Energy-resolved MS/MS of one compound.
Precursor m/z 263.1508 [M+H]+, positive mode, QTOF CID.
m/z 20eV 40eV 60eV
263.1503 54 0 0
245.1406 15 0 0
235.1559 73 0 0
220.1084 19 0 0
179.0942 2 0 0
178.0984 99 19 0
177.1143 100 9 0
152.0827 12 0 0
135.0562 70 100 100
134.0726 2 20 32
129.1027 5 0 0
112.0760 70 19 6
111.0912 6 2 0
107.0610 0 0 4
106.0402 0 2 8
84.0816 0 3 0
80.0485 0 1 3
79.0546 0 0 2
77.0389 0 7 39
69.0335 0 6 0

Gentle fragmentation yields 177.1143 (C9H13N4+) as the main ion, while stronger fragmentation makes 135.0562 (C7H7N2O+) the main ion.
{"formula": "C13H18N4O2", "smiles": "CC1(C)C(=O)NCCN1C(=O)c1n[nH]c2c1CCC2"}
